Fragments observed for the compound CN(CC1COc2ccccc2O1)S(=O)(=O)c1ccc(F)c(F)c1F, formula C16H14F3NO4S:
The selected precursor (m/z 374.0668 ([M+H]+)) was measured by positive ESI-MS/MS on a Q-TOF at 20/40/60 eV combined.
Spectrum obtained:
strong (30-100%): m/z 131.0108, 194.9727, 238.0154, 374.0677
medium (5-30%): m/z 119.0499, 121.0286, 136.0522, 147.0055, 148.0524, 149.0603, 159.0166, 179.0952
